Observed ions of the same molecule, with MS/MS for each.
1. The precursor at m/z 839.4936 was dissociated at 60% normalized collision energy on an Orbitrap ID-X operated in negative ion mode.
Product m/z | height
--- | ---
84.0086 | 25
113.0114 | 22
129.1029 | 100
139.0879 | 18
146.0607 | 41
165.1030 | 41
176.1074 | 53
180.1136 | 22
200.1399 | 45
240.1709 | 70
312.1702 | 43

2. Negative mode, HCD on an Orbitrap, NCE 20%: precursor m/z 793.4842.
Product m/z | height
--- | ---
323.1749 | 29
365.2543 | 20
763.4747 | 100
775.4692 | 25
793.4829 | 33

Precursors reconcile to 794.4954 from 839.4936 as [M+HCOO]-; 794.4915 from 793.4842 as [M-H]-.
FORMULA: C43H66N6O8
FRAGMENTS: from the [M+HCOO]- precursor, 240.1709 C12H22N3O2-; 200.1399 C9H18N3O2-; 176.1074 C11H14NO-; 146.0607 C9H8NO-; 129.1029 C6H13N2O-
SMILES: CCN(CC)CCCCC(NC(=O)C(CC(C)C)NC(=O)C(C)NC(=O)C(Cc1ccccc1)NC(=O)c1ccc(C(C)(C)C)cc1)C(=O)NC(CO)C(=O)OC
